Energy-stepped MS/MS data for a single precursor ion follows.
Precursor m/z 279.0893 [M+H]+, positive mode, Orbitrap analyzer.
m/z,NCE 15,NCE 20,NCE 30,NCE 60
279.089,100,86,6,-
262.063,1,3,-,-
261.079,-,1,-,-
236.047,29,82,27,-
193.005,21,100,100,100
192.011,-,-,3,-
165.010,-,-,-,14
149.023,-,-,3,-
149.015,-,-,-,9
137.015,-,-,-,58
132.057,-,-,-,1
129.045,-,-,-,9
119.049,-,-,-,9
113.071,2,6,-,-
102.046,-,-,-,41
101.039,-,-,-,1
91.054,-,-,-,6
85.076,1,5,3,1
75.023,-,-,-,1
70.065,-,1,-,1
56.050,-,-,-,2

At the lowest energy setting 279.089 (C14H16ClN2O2+) is the base peak; at the highest, 193.005 (C10H6ClO2+) is.
Formula: C14H15ClN2O2
Smiles: Cc1c(C(=O)N2CCNCC2)oc2c(Cl)cccc12
